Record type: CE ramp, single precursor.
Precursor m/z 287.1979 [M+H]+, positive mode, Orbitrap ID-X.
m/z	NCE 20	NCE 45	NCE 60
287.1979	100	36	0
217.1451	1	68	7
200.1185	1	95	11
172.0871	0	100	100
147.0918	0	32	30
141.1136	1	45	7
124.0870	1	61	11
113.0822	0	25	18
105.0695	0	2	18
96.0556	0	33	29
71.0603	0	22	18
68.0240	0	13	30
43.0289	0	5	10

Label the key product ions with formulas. 105.0695 C8H9+
Which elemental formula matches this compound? C15H22N6
Structure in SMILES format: CCNc1nc(NCC)nc(Nc2cc(C)cc(C)c2)n1
